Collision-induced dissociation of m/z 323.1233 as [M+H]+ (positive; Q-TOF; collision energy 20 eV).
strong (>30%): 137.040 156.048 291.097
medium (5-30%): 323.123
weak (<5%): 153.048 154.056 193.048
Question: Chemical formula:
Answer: C16H19FN2O2S
Question: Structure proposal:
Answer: COC(C)c1nc(CN(C)C(=O)c2ccc(F)c(C)c2)cs1
Question: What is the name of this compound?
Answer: 4-fluoro-N-{[2-(1-methoxyethyl)-1,3-thiazol-4-yl]methyl}-N,3-dimethylbenzamide
